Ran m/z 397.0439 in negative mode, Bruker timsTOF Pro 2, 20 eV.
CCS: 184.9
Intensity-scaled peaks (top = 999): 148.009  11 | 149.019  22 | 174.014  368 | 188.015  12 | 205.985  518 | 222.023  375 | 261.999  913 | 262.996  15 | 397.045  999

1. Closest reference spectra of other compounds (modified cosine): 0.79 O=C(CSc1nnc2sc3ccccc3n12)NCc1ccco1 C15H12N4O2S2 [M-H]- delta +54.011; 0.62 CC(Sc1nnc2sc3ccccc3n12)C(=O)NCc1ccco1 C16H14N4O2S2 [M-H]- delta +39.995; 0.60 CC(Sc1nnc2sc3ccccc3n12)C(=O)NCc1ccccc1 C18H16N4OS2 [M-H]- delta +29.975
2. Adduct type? [M-H]-
3. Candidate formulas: C18H20ClO4PS (+0.8 ppm), C18H14N4O3S2 (+1.1 ppm), C10H20Cl2N2O10 (+4.2 ppm), C11H21Cl2FN2O6S (+7.6 ppm); 250 CHNOPSFCl formulas within 10 ppm
4. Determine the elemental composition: C18H14N4O3S2
5. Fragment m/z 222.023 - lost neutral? C8H5N3S
6. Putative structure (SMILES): O=C(CSc1nnc2sc3ccccc3n12)NCc1ccc2c(c1)OCO2
